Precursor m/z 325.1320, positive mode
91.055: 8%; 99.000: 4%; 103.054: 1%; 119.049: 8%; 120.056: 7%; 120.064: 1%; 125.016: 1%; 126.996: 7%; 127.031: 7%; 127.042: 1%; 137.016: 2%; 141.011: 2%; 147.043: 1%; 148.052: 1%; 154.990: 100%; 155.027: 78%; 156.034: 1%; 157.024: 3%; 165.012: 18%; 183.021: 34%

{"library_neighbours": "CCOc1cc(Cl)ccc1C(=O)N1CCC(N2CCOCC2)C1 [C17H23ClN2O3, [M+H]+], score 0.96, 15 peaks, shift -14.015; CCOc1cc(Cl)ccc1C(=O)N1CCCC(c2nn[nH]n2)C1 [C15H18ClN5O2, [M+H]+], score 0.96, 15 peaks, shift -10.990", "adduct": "[M+H]+", "neutral_mass": "324.1241", "formula": "C16H21ClN2O3", "fragments": "183.021 C9H8ClO2+; 165.012 C9H6ClO+; 155.027 C8H8ClO+; 154.990 C7H4ClO2+; 127.031 C7H8Cl+; 126.996 C6H4ClO+; 119.049 C8H7O+; 91.055 C7H7+", "smiles": "CCOc1cc(Cl)ccc1C(=O)N1CC2OCCN(C)C2C1", "instrument": "Bruker timsTOF Pro 2", "collision_energy": "40 eV", "ccs": "203.0"}
